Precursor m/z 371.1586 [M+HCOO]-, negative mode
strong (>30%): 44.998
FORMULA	C17H21F3N2O
PRECURSOR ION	C18H22F3N2O3-
SMILES	CCc1cccc(CC(=O)NCC23CNCC2(C(F)(F)F)C3)c1
INSTRUMENT	Orbitrap ID-X
COLLISION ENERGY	NCE 15/20/60 merged
